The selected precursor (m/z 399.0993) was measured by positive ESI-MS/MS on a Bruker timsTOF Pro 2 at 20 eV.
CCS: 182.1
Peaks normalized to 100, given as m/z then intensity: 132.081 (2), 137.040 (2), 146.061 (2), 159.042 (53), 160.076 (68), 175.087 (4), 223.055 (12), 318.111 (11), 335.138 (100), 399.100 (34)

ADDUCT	[M+H]+
FORMULA	C18H17F3N2O3S
PRECURSOR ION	C18H18F3N2O3S+
GROUPS	lactam, sulfonamide, benzene ring, trifluoromethyl
SMILES	c12ccccc1N(CCNS(=O)(=O)Cc1ccccc1C(F)(F)F)C(=O)C2
